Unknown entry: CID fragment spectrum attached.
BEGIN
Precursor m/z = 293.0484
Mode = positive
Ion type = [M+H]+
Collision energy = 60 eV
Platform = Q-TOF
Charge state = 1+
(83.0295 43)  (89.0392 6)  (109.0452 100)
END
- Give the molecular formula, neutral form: C10H8F4N4S
- Tentative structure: Fc1cccc(CSc2nnnn2CC(F)(F)F)c1
